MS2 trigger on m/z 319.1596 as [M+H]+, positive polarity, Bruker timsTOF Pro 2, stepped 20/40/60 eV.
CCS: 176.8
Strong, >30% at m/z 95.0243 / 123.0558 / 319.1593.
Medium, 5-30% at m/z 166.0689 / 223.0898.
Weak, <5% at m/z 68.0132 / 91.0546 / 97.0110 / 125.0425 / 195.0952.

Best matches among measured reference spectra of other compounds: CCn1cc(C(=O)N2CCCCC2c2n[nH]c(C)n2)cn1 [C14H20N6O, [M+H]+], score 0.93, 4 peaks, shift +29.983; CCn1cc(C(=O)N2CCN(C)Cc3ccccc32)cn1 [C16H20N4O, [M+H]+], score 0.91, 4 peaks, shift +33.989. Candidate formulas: C16H22N4OS (+2.8 ppm), C15H24ClFN2O2 (+4.1 ppm), C8H18F4N8O (-5.2 ppm), C20H24ClF (-8.6 ppm); 33 CHNOPSFCl formulas within 10 ppm. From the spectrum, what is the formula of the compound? C16H22N4OS. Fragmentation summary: 223.0898 C11H15N2OS+, 166.0689 C9H12NS+, 123.0558 C6H7N2O+, 95.0243 C4H3N2O+. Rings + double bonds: 8. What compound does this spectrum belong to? 1-ethyl-N-methyl-N-[(2-methyl-4,5,6,7-tetrahydro-1,3-benzothiazol-4-yl)methyl]-1H-pyrazole-4-carboxamide. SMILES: CCn1cc(C(=O)N(C)CC2CCCc3sc(C)nc32)cn1.
